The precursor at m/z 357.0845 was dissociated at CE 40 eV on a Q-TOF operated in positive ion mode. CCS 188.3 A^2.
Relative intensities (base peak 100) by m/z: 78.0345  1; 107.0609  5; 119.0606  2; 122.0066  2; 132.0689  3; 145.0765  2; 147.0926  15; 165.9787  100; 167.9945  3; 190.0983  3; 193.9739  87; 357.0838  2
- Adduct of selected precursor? [M+H]+
- Precursor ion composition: C17H17N4OS2+
- Main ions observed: 193.9739 C8H4NOS2+; 167.9945 C7H6NS2+; 165.9787 C7H4NS2+; 147.0926 C9H11N2+; 107.0609 C6H7N2+
- Formula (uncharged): C17H16N4OS2
- Note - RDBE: 12
- 2D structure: O=C(NC1CCN(c2ccccn2)C1)c1cnc(-c2ccsc2)s1
